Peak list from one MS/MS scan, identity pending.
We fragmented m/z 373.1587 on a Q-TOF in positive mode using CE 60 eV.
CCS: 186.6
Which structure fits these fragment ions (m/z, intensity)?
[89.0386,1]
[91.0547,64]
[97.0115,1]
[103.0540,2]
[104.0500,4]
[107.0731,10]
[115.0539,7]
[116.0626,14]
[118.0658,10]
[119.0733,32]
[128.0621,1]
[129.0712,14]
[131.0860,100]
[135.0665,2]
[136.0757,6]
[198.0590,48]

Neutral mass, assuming [M+H]+: 373.1587 - 1.0073 = 372.1514 Da.
96 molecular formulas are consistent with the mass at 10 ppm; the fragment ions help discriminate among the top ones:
C13H24N8OS2 -0.1 ppm, 100%
C20H22ClFN4 -0.7 ppm, 100%
C20H24N2O3S +1.8 ppm, 100%
C12H20N8O6 +2.3 ppm, 100%
C21H17FN6 +4.2 ppm, 100%
Fragment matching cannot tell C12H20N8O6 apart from C20H24N2O3S; the correct formula is C20H24N2O3S (+1.8 ppm, RDBE 10).
Annotated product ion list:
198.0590 C9H12NO2S+, loss of C11H13NO
131.0860 C10H11+, loss of C10H14N2O3S
129.0712 C10H9+, loss of C10H16N2O3S
119.0733 C8H9N+, loss of C12H16NO3S
118.0658 C8H8N+, loss of C12H17NO3S
116.0626 C9H8+, loss of C11H17N2O3S
91.0547 C7H7+, loss of C13H18N2O3S; benzyl/tropylium
Fragment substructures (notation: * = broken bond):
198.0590 *CNc1cc(S(C)(=O)=O)ccc1C
131.0860 *C1CCCc2ccccc21
129.0712 *C1CCCc2ccccc21
119.0733 *CNc1cc(*)ccc1C
The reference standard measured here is 2-[(5-methanesulfonyl-2-methylphenyl)amino]-N-(1,2,3,4-tetrahydronaphthalen-1-yl)acetamide, C20H24N2O3S, Cc1ccc(S(C)(=O)=O)cc1NCC(=O)NC1CCCc2ccccc21.
